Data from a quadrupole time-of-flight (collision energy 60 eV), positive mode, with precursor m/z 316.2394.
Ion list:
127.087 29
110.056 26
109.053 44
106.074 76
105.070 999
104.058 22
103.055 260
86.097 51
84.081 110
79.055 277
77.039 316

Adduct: [M+H]+
Formula: C19H29N3O
Name: 3-methyl-3-(2-methylprop-2-en-1-yl)-1-[1-(1-phenylethyl)piperidin-4-yl]urea
Smiles: C=C(C)CN(C)C(=O)NC1CCN(C(C)c2ccccc2)CC1
